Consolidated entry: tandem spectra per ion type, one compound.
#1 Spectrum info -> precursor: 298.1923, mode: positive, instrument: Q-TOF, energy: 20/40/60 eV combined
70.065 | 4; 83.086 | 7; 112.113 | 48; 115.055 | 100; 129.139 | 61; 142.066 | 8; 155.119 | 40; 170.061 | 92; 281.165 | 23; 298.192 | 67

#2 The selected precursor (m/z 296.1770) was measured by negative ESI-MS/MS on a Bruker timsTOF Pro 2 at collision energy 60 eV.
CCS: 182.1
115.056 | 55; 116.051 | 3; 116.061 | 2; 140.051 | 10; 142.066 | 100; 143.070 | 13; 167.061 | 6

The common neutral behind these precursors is 297.1850 from 298.1923 as [M+H]+, 297.1843 from 296.1770 as [M-H]-.
- Which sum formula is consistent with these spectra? C18H23N3O
- Major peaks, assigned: from the [M-H]- precursor, 167.061 C11H7N2-; 142.066 C10H8N-; 140.051 C10H6N-
- Deduced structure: c1cc(C(=O)N2CCC(C)CC2CN)[nH]c1-c1ccccc1
